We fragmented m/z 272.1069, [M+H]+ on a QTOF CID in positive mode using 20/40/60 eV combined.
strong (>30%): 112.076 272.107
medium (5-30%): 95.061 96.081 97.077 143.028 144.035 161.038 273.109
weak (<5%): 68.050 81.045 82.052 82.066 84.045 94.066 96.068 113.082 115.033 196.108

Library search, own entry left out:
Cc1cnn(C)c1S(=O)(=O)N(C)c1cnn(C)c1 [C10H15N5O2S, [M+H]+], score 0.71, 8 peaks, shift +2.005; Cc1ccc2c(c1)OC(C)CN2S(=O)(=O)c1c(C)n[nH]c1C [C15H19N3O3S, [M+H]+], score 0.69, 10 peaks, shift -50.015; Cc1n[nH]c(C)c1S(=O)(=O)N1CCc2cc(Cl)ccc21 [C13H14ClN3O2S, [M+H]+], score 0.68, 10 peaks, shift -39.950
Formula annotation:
C11H17N3O3S
Which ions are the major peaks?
161.038 C5H9N2O2S+; 143.028 C5H7N2OS+; 112.076 C6H10NO+; 97.077 C5H9N2+; 96.081 C6H10N+; 95.061 C5H7N2+; 94.066 C6H8N+; 82.066 C5H8N+
Canonical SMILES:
Cc1cnn(C)c1S(=O)(=O)N1CCOCC12CC2
